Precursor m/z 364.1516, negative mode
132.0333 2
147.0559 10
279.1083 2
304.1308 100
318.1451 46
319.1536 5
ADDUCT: [M+HCOO]-
CANDIDATE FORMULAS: C16H21N3O4 (+0.6 ppm), C17H17N7 (-3.6 ppm), C14H20F3N3O2 (+8.3 ppm); 31 CHNOPSFCl formulas within 10 ppm
FORMULA: C16H21N3O4
PRECURSOR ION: C17H22N3O6-
NEUTRAL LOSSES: CH2O2 (formic acid from the adduct) to 318.1451
SMILES: COc1cccn2ncc(C(=O)NCCC3(O)CCCOC3)c12
INSTRUMENT: Bruker timsTOF Pro 2
COLLISION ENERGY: 20 eV
CCS: 186.1
